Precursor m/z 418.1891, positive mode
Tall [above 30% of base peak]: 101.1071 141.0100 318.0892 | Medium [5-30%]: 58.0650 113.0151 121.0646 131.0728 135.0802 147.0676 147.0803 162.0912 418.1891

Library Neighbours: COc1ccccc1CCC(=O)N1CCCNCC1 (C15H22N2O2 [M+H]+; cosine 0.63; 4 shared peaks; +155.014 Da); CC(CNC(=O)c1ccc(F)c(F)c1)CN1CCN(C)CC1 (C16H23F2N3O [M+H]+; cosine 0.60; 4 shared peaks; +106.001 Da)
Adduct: [M+H]+
Formula: C22H28ClN3O3
Fragments: 318.0892 C17H17ClNO3+; 162.0912 C10H12NO+; 147.0803 C10H11O+; 141.0100 C7H6ClO+; 131.0728 C9H9N+; 113.0151 C6H6Cl+; 101.1071 C5H13N2+; 58.0650 C3H8N+
Groups: amide; methoxy; tertiary amine; benzene ring; piperazine; aryl chloride
Smiles: COc1ccc(C(CNC(=O)COc2ccc(Cl)cc2)N2CCN(C)CC2)cc1
Instrument: Orbitrap ID-X, MSn scans merged into one pseudo-MS2
Collision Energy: merged NCE 15/20/40/60
